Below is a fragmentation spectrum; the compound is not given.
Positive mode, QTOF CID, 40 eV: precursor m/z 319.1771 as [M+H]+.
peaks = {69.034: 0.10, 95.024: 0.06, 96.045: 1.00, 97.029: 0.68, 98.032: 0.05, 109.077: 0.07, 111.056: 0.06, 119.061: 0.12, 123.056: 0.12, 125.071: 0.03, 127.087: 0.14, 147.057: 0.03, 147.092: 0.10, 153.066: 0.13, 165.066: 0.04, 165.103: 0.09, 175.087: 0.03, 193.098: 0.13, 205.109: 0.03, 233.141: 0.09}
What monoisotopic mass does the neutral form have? 318.1692
Elemental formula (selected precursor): C16H23N4O3+
Annotate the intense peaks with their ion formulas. 127.087 C6H11N2O+; 97.029 C5H5O2+; 96.045 C5H6NO+
Fragment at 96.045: C5H6NO+
What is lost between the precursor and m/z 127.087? C10H12N2O2
Molecular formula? C16H22N4O3
Q: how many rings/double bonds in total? 8
What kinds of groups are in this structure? amide, pyrazole
Putative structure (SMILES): CCn1nccc1C1OCCC1C(=O)N(C)Cc1cc(C)on1
